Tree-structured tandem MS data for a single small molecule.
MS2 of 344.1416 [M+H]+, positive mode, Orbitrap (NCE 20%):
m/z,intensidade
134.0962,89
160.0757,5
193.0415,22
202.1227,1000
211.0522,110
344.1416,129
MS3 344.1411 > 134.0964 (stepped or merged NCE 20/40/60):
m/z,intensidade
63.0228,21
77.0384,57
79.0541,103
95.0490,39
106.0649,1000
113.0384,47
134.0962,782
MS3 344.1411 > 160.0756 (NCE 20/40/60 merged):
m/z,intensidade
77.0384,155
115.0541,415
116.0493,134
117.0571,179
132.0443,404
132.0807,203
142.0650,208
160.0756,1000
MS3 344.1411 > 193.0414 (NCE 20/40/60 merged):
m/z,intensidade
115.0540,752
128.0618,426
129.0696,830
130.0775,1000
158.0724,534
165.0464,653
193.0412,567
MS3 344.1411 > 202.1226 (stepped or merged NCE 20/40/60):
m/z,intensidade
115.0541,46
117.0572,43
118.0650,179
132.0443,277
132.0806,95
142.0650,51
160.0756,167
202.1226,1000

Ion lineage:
C20H23ClNO2+ -(C11H11ClO2)-> C9H12N+
C20H23ClNO2+ -(C10H13ClO)-> C10H10NO+
C20H23ClNO2+ -(C9H13NO)-> C11H10ClO+
C20H23ClNO2+ -(C7H7ClO)-> C13H16NO+
Candidate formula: C20H22ClNO2. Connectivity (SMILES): Cc1cc(Cl)ccc1OCCCC(=O)N1CCCc2ccccc21.
